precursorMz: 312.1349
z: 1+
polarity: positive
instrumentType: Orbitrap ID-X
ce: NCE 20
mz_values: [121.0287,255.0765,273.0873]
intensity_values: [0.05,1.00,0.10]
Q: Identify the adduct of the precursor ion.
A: [M+H]+
Q: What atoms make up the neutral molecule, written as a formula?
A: C17H17N3O3
Q: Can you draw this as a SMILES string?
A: Cn1c(C(=O)Nc2ccc(C(=O)NC3CC3)cc2)cccc1=O
Q: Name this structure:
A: N-[4-(cyclopropylcarbamoyl)phenyl]-1-methyl-6-oxo-1,6-dihydropyridine-2-carboxamide
